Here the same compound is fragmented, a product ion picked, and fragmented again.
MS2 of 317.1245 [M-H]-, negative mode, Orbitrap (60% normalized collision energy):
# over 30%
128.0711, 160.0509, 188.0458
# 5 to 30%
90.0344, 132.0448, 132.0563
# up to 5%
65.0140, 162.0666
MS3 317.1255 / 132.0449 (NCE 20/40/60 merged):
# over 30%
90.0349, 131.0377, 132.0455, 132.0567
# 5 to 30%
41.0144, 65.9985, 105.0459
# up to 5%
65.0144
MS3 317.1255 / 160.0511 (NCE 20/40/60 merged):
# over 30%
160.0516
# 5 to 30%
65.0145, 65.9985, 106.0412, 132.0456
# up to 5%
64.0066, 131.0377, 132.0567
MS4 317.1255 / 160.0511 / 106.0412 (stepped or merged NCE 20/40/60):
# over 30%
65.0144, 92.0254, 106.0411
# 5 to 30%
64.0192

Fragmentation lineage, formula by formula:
C15H17N4O4-, minus C7H11N3O3 gives C8H6NO-
C15H17N4O4-, minus C7H11NO3 gives C8H6N3O-, minus C3H2O gives C5H4N3-
Formula: C15H18N4O4
Smiles: Cc1nc2cc[nH]n2c(=O)c1CC(=O)N1CCCC(C(=O)O)C1
